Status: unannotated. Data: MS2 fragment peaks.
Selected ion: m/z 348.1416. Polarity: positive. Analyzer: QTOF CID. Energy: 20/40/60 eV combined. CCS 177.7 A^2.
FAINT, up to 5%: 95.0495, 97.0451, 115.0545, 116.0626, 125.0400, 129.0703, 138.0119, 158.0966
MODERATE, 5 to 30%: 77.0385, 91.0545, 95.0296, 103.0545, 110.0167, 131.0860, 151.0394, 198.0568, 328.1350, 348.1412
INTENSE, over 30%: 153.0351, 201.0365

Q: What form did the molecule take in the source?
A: [M+H]+
Q: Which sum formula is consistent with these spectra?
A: C19H19F2NO3
Q: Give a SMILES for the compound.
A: FC(F)Oc1cc(OC)ccc1C(=O)NCC1(c2ccccc2)CC1
